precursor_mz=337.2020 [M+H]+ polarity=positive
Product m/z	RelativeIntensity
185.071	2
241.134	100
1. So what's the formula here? C20H24N4O
2. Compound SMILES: Cc1c(C2Nc3ccccc3NC3=C2C(=O)CC(C)(C)C3)cnn1C
3. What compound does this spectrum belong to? 11-(1,5-dimethyl-1H-pyrazol-4-yl)-3,3-dimethyl-3,4,10,11-tetrahydro-2H-dibenzo[b,e][1,4]diazepin-1-ol
4. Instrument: Orbitrap ID-X
5. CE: NCE 30%
